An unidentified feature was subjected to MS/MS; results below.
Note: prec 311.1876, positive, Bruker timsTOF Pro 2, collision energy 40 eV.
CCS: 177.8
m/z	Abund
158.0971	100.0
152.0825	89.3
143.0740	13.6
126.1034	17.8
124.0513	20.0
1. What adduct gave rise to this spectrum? [M+H]+
2. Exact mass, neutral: 310.1794
3. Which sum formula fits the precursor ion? C18H23N4O+
4. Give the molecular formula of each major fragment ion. 158.0971 C11H12N+, 152.0825 C7H10N3O+, 124.0513 C5H6N3O+
5. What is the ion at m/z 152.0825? C7H10N3O+
6. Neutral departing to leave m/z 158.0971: C7H11N3O
7. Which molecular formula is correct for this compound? C18H22N4O
8. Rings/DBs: 10
9. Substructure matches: amide, benzene ring, indole, pyrazole
10. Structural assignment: CCc1cc(NC(=O)C(C)c2cn(C)c3ccccc23)n(C)n1
